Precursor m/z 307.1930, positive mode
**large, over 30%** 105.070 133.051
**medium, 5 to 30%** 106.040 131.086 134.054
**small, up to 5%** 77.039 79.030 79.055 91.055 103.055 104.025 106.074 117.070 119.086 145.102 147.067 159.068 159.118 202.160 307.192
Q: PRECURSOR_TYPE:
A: [M+H]+
Q: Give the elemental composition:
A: C19H22N4
Q: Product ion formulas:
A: 133.051 C6H5N4+, 131.086 C10H11+, 119.086 C9H11+, 106.040 C5H4N3+, 105.070 C8H9+
Q: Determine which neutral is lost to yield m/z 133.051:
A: C13H18
Q: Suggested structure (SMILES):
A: Cc1ccc(CCC2CCN(c3cnc(C#N)cn3)CC2)cc1
Q: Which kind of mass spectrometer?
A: Bruker timsTOF Pro 2
Q: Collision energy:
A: 40 eV
Q: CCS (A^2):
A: 183.4
